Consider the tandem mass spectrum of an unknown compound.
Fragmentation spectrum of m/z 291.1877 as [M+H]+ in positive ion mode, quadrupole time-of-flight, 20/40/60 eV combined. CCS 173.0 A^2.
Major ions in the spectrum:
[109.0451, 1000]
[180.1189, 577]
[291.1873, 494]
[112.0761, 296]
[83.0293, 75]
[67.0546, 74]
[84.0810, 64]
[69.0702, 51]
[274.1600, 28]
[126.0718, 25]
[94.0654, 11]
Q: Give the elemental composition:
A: C17H23FN2O
Q: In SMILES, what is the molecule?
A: NC1CCC(C(=O)N(Cc2ccc(F)cc2)CC2CC2)C1
